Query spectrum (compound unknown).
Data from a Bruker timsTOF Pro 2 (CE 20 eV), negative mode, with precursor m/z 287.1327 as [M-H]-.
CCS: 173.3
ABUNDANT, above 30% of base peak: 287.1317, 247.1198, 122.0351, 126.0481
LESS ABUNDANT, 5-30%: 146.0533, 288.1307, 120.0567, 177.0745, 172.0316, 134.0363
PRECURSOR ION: C12H17F2N4O2-
FORMULA: C12H18F2N4O2
RDBE: 5
SMILES: CN(CC(O)C1CC1)C(=O)Nc1cnn(C)c1C(F)F
